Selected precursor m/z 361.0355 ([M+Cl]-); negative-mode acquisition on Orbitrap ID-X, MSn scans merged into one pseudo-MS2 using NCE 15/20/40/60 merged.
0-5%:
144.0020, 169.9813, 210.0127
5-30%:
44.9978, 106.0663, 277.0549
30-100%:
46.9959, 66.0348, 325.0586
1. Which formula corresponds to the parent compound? C15H16ClFN2OS
2. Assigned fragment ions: 325.0586 C15H15ClFN2OS-; 277.0549 C14H11ClFN2O-; 169.9813 C7H2ClFNO-; 144.0020 C6H4ClFN-; 106.0663 C7H8N-; 66.0348 C4H4N-; 46.9959 CH3S-
3. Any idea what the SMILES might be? CSCCC(C(=O)Nc1ccc(F)c(Cl)c1)n1cccc1
